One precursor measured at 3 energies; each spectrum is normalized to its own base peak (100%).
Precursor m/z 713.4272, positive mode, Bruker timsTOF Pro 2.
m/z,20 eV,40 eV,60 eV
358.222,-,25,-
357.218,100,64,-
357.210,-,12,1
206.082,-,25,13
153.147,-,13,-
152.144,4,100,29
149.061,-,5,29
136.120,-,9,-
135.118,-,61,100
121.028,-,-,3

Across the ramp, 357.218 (C21H29N2O3+) is the base peak at the low end and 135.118 (C10H15+) at the high end.
Which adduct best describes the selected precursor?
[2M+H]+
Which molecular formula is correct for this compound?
C21H28N2O3
In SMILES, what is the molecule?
C(NC(=O)c1ccc(OCC)cc1)C(=O)NC12CC3CC(CC(C3)C1)C2
